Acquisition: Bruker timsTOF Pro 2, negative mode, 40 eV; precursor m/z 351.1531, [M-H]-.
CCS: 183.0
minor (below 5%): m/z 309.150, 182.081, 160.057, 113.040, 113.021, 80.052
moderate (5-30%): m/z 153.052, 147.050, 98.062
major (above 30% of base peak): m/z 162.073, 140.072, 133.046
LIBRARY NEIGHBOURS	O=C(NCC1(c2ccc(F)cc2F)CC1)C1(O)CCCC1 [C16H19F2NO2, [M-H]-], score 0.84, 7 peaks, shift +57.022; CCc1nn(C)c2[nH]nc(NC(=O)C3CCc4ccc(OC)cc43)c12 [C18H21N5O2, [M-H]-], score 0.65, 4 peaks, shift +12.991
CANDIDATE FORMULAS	C9H24F3N6O3P (+1.2 ppm), C18H22F2N2O3 (+1.5 ppm), C14H29N2O4PS (+5.1 ppm), C16H21F5N2O (+8.4 ppm); 57 CHNOPSFCl formulas within 10 ppm
FORMULA	C18H22F2N2O3
RDBE	8
SMILES	c1c(F)ccc(C2(CNC(=O)C3(O)CCCN(C(C)=O)C3)CC2)c1F
